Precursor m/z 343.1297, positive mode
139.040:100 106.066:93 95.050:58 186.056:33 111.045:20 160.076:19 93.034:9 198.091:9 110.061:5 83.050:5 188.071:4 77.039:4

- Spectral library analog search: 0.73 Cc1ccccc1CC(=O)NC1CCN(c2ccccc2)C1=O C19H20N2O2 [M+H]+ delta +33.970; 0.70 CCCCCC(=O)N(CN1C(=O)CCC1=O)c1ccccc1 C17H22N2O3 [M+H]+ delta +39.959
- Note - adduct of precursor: [M+H]+
- Neutral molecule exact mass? 342.1216
- Predicted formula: C18H18N2O5
- MS2 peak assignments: 186.056 C11H8NO2+, 160.076 C10H10NO+, 139.040 C7H7O3+, 111.045 C6H7O2+, 110.061 C6H8NO+, 106.066 C7H8N+, 95.050 C6H7O+, 93.034 C6H5O+
- Any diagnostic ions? 77.039 = phenyl
- Contained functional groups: carboxylic acid, amide, lactam, benzene ring, furan
- Structure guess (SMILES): Cc1cc(CNC(=O)C2CC(=O)N(c3ccccc3)C2)oc1C(=O)O
- Compound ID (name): 3-methyl-5-{[(5-oxo-1-phenylpyrrolidin-3-yl)formamido]methyl}furan-2-carboxylic acid
- Which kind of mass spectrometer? Bruker timsTOF Pro 2
- Collision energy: 40 eV
- Collision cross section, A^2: 175.1
